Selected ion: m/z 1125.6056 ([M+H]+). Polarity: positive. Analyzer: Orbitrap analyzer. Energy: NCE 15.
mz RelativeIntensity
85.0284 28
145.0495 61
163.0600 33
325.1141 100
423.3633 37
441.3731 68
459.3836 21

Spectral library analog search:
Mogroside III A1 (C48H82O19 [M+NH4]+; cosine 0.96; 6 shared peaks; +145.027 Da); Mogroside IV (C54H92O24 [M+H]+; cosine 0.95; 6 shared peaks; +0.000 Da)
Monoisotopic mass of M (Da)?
1124.5979
What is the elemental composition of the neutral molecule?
C54H92O24
Metabolite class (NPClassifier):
Terpenoids; Triterpenoids; Cucurbitane triterpenoids
Deduced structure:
CC(CCC(OC1OC(COC2OC(CO)C(O)C(O)C2O)C(O)C(O)C1O)C(C)(C)O)C1CCC2(C)C3CC=C4C(CCC(OC5OC(COC6OC(CO)C(O)C(O)C6O)C(O)C(O)C5O)C4(C)C)C3(C)C(O)CC12C
What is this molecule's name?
Mogroside IV-A
